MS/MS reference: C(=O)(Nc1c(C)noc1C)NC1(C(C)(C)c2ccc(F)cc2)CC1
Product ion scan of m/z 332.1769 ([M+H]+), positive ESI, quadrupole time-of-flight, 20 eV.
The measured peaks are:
96.045,3 [C5H6NO+]  113.071,13 [C5H9N2O+]  135.061,6 [C9H8F+]  156.077,5 [C6H10N3O2+]  177.108,25 [C12H14F+]  194.134,100 [C12H17FN+]  332.177,12 [C18H23FN3O2+]
CCS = 174.5
